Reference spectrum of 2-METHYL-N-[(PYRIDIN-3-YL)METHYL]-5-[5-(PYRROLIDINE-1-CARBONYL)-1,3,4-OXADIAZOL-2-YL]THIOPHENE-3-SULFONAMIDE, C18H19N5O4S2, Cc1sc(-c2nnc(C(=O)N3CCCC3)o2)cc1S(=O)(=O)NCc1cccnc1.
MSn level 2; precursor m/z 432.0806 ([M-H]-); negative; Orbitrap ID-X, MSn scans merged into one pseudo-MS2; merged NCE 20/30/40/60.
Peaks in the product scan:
• (63.9623,15%)
• (64.9700,100%)
• (78.0348,4%)
• (94.9960,3%)
• (122.0067,8%)
• (169.0068,35%)
• (262.0650,4%)
• (432.0795,19%)
